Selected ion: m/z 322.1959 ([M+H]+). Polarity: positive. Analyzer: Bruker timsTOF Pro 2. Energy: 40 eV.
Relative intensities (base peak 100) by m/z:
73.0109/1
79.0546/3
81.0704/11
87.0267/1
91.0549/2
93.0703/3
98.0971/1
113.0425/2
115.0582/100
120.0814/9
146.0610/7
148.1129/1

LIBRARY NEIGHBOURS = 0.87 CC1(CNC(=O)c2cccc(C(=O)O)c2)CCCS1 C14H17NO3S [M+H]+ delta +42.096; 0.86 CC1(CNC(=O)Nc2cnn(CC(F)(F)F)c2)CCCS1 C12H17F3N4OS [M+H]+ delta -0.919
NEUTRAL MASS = 321.1875
FORMULA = C17H27N3OS
SMILES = CN(C)Cc1ccc(CNC(=O)NCC2(C)CCCS2)cc1
